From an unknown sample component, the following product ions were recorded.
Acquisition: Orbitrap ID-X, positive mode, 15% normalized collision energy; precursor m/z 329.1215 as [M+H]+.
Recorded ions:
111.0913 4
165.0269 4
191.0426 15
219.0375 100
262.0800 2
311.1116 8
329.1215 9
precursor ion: C14H16F3N4O2+
fragments: 311.1116 C14H14F3N4O+, 219.0375 C8H6F3N2O2+, 191.0426 C7H6F3N2O+, 165.0269 C5H4F3N2O+, 111.0913 C6H11N2+
formula: C14H15F3N4O2
rdbe: 8
groups: amide, trifluoromethyl
smiles: CC(C(=O)NCCn1cccc1)n1nc(C(F)(F)F)ccc1=O
